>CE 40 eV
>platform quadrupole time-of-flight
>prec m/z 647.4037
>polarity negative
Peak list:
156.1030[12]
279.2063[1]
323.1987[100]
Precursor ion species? [2M-H]-. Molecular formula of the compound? C17H28N2O4. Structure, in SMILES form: O=C(O)CCC1CCCCN1C(=O)CN1CCCCCCC1=O.
